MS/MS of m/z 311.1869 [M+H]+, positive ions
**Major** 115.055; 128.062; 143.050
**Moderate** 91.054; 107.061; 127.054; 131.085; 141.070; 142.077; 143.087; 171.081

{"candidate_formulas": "C18H22N4O (+0.8 ppm), C16H27N2O2P (-4.5 ppm), C17H27ClN2O (-5.1 ppm); 22 CHNOPSFCl formulas within 10 ppm", "formula": "C18H22N4O", "diagnostic_ions": "91.054 = benzyl/tropylium", "rdbe": "10", "smiles": "c1(C(=O)NCc2cc(N)ccn2)ccc2c(c1)C(CN)CCC2", "instrument": "Bruker timsTOF Pro 2", "collision_energy": "60 eV", "ccs": "184.0"}
